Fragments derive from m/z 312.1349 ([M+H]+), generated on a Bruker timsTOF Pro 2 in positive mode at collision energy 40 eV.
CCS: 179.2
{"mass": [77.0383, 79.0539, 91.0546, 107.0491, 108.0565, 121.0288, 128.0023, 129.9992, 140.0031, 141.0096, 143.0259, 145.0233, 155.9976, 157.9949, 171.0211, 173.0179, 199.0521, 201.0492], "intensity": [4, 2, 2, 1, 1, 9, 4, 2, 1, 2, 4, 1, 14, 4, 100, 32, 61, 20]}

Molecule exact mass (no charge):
311.1288
Formulas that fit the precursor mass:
C15H19F2N3S (+2.7 ppm), C16H22ClNO3 (-3.8 ppm), C12H18ClN7O (+4.8 ppm), C12H26ClN3S2 (+6.3 ppm); 37 CHNOPSFCl formulas within 10 ppm
Give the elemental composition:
C16H22ClNO3
Which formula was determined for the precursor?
C16H23ClNO3+
Tentative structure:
CCOc1cc(CN2CC3C(CO)C3C2)cc(Cl)c1OC
What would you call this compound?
[(1R,5S,6R)-3-[(3-chloro-5-ethoxy-4-methoxyphenyl)methyl]-3-azabicyclo[3.1.0]hexan-6-yl]methanol
